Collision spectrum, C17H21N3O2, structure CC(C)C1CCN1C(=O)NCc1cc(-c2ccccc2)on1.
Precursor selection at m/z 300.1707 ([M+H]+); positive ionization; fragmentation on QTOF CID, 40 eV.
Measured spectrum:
strong (>30%): 105.034 130.066 [C9H8N+] 158.061 [C10H8NO+] 175.087 [C10H11N2O+]
medium (5-30%): 77.039 [C6H5+] 83.086 [C6H11+] 84.082 [C5H10N+] 98.097 [C6H12N+] 103.055 126.092 [C7H12NO+] 128.050 [C9H6N+] 146.061 [C9H8NO+] 176.071 201.066 [C11H9N2O2+]
weak (<5%): 91.055 97.067 [C6H9O+]
